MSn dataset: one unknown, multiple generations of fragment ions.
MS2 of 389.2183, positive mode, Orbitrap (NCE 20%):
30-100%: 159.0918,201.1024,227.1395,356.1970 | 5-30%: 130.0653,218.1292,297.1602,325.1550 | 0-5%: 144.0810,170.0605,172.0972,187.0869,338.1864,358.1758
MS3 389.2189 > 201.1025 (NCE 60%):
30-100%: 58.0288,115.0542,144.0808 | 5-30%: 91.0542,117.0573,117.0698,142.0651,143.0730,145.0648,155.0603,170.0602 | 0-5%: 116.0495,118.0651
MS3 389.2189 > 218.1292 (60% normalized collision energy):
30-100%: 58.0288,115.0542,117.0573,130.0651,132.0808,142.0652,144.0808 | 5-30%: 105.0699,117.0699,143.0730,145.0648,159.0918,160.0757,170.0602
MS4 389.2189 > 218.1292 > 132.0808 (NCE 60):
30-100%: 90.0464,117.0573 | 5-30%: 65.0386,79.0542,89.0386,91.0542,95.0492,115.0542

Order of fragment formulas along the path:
C20H29N4O4+ -(C8H16N2O3)-> C12H13N2O+
C20H29N4O4+ -(C8H13NO3)-> C12H16N3O+ -(C3H6N2O)-> C9H10N+
- Ionization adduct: [M+H]+
- Provide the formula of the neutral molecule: C20H28N4O4
- What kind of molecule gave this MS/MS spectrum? Amino acids, peptides, and analogues
- Name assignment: Ilomastat
- Structure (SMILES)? c1(CC(NC(=O)C(CC(=O)NO)CC(C)C)C(=O)NC)c[nH]c2ccccc12
